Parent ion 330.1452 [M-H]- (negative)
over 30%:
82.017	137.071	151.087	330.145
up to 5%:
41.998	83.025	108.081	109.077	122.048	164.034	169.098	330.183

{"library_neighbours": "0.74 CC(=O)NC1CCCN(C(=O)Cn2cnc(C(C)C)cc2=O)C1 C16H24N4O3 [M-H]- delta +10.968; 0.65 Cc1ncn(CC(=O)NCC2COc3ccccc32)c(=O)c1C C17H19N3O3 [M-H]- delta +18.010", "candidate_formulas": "C12H21F4N3O3 (+1.7 ppm), C17H21N3O4 (-2.2 ppm), C8H20F3N9S (+3.1 ppm), C16H24F2NO2P (+3.6 ppm), C10H26FN5O2S2 (+3.9 ppm); 20 CHNOPSFCl formulas within 5 ppm", "formula": "C17H21N3O4", "fragments": "151.087 C8H11N2O-, 137.071 C7H9N2O-", "diagnostic_ions": "41.998 = cyanate", "smiles": "COc1cc(NC(=O)Cn2cnc(C(C)C)cc2=O)cc(OC)c1", "instrument": "Orbitrap ID-X", "collision_energy": "stepped or merged NCE 20/30/45/60"}
